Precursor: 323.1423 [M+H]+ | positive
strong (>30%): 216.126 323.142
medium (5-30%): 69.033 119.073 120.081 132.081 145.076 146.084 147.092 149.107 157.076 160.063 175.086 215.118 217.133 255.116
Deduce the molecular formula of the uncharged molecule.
C16H22N2O3S
What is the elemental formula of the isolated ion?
C16H23N2O3S+
List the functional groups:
amide, aniline nitrogen, sulfonamide, benzene ring
Identify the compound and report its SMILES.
CC(C)S(=O)(=O)Nc1ccc2c(c1)CN(C(=O)C1CC1)CC2
Instrument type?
Orbitrap ID-X, MSn scans merged into one pseudo-MS2
Energy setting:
stepped or merged NCE 20/30/40/45/60
